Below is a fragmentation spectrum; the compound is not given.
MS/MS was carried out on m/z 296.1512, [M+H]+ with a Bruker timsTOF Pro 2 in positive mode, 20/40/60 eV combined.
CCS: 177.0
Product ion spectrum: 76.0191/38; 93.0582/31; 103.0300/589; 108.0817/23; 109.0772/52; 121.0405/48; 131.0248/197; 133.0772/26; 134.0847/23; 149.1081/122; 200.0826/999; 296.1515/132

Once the [M+H]+ adduct is accounted for, M = 296.1512 - 1.0073 = 295.1439 Da.
Neutral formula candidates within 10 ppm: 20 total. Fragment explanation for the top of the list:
C13H18FN5O2 -1.8 ppm, 54%
C16H17N5O +2.1 ppm, 100%
C14H22N3O2P -3.5 ppm, 54%
C11H17F4N5 +6.5 ppm, 67%
m/z 121.0405 fits C6H5N2O+ from C16H17N5O but has no sub-formula in C11H17F4N5.
Best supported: C16H17N5O, mass error +2.1 ppm, RDBE 11.
Fragments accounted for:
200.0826 C11H10N3O+, loss of C5H8N2
149.1081 C9H13N2+, loss of C7H5N3O
131.0248 C7H3N2O+, loss of C9H15N3
121.0405 C6H5N2O+, loss of C10H13N3
109.0772 C6H9N2+, loss of C10H9N3O
103.0300 C6H3N2+, loss of C10H15N3O
76.0191 C5H2N+, loss of C11H16N4O
Product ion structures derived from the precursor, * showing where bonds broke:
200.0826 *C1CCCN1C(=O)c1ccc(C#N)cn1
149.1081 *CCCC(*)c1c(C)n[nH]c1C
131.0248 *C(=O)c1ccc(C#N)cn1
109.0772 *C(*)c1c(C)n[nH]c1C
Final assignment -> 6-[2-(3,5-dimethyl-1H-pyrazol-4-yl)pyrrolidine-1-carbonyl]pyridine-3-carbonitrile, C16H17N5O, c1(C(=O)N2CCCC2c2c(C)n[nH]c2C)ccc(C#N)cn1
